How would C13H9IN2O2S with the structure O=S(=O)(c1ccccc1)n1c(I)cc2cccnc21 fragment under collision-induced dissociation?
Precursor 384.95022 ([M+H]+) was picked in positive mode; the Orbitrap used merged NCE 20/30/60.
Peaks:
above 30% of base peak: 243.94921 [C7H5IN2+]	384.95015 [C13H10IN2O2S+]
5-30%: 117.04426 [C7H5N2+]	258.93631
below 5%: 194.08381	95.04874	90.03334	108.04387	105.04430	258.04592 [C13H10N2O2S+]
